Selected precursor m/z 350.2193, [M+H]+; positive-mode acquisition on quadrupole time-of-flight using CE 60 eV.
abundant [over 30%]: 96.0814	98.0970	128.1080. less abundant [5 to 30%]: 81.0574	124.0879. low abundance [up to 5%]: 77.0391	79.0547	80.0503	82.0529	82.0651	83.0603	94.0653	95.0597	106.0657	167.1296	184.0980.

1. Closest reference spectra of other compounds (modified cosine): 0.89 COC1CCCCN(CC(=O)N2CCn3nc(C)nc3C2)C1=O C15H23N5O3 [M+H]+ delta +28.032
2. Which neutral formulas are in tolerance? C14H28FN5O4 (-1.5 ppm), C17H27N5O3 (+1.8 ppm), C12H27F4N5O2 (+5.5 ppm), C17H27F4N3 (-6.0 ppm); 19 CHNOPSFCl formulas within 10 ppm
3. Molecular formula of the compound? C17H27N5O3
4. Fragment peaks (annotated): 128.1080 C7H14NO+, 124.0879 C6H10N3+, 98.0970 C6H12N+, 96.0814 C6H10N+, 81.0574 C5H7N+
5. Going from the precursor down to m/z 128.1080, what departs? C10H14N4O2
6. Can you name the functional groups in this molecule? amide, lactam, methoxy, piperazine, pyrazole
7. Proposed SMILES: COC1CCCCN(CC(=O)N2CCN(c3cnn(C)c3)CC2)C1=O
8. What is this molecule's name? 3-methoxy-1-{2-[4-(1-methyl-1H-pyrazol-4-yl)piperazin-1-yl]-2-oxoethyl}azepan-2-one
